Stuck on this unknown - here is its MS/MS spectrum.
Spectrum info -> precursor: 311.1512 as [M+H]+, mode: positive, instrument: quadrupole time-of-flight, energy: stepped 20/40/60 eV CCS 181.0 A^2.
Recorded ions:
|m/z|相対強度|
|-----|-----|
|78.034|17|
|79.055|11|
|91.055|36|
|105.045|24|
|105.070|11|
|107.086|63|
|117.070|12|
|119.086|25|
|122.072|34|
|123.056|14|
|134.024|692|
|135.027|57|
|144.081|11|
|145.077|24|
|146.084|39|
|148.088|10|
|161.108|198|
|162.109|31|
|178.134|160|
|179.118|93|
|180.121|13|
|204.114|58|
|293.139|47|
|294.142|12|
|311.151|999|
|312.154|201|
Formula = C17H18N4O2
Smiles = C(#N)c1cc(C(=O)Nc2ncc3c(n2)CCC(C)(C)C3)c(C)o1
